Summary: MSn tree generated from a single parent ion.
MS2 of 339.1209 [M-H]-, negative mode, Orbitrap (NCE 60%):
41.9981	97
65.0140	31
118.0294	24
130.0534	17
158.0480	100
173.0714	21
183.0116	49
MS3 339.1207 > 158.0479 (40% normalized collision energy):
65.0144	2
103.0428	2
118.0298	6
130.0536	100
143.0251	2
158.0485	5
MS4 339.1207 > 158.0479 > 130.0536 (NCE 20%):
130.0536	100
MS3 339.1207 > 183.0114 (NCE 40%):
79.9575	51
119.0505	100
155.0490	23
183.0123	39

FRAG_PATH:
C16H15N6O3- -(C9H11NO3)-> C7H4N5-
Formula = C16H16N6O3
Smiles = COc1cccc(-c2cc(C(=O)Nc3cnn(CC(N)=O)c3)[nH]n2)c1
